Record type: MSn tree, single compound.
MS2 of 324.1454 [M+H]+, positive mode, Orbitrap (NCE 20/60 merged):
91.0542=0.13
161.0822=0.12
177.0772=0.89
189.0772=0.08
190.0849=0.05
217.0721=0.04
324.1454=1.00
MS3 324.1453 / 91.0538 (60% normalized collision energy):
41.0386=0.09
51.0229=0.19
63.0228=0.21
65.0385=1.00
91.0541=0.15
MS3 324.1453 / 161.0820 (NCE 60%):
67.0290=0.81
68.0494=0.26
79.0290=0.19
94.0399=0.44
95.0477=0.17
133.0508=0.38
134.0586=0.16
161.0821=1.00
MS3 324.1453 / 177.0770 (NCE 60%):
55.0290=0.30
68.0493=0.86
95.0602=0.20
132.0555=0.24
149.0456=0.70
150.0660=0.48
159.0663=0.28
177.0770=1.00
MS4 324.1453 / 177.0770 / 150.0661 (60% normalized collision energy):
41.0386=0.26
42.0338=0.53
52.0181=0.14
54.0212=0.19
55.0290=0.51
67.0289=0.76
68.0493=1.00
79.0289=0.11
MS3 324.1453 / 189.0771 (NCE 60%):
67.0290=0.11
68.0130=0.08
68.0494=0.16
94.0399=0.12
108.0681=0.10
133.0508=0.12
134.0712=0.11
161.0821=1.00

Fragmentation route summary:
C17H18N5O2+, minus C10H11N5O2 gives C7H7+
C17H18N5O2+, minus C9H9NO2 gives C8H9N4+
C17H18N5O2+, minus C9H9NO gives C8H9N4O+, minus CHN gives C7H8N3O+
C17H18N5O2+, minus C8H9NO gives C9H9N4O+
- What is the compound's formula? C17H17N5O2
- Which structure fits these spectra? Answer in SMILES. O=C(Cn1cnc2nc3n(c2c1=O)CCC3)NCc1ccccc1
